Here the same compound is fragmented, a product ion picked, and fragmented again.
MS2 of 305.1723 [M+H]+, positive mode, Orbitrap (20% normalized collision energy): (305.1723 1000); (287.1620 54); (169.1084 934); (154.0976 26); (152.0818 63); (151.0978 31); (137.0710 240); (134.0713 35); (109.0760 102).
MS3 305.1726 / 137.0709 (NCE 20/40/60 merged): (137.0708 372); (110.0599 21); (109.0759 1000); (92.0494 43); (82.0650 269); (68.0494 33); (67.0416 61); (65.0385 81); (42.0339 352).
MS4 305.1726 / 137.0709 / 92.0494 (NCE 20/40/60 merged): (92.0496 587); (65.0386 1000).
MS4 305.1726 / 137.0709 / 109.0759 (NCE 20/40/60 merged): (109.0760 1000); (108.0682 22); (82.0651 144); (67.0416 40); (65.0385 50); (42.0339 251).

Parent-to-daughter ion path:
C14H21N6O2+, minus C7H12N4O gives C7H9N2O+, minus CH3NO gives C6H6N+
C14H21N6O2+, minus C7H12N4O gives C7H9N2O+, minus CO gives C6H9N2+
Formula: C14H20N6O2
Smiles: c1(C)cc(C)nn1CC(=O)NCC1CCC(c2ncn[nH]2)O1
